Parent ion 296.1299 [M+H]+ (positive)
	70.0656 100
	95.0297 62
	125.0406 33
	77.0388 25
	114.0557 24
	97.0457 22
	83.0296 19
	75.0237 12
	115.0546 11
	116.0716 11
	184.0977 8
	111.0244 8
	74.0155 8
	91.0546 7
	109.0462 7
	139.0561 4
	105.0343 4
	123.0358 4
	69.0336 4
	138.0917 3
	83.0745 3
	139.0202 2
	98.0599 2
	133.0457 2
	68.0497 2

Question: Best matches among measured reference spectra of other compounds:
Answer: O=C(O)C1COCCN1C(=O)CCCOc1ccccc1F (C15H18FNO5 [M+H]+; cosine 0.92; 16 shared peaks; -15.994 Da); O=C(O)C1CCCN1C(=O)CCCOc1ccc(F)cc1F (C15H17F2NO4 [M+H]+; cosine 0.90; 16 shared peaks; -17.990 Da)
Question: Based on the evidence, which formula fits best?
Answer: C15H18FNO4
Question: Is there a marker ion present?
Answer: 77.0388 = phenyl; 70.0656 = pyrrolinium (proline/pyrrolidine immonium)
Question: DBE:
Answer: 7
Question: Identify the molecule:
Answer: 1-[4-(2-fluorophenoxy)butanoyl]pyrrolidine-2-carboxylic acid
Question: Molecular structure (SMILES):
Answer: O=C(O)C1CCCN1C(=O)CCCOc1ccccc1F
Question: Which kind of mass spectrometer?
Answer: Bruker timsTOF Pro 2
Question: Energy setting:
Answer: 60 eV
Question: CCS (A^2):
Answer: 165.5
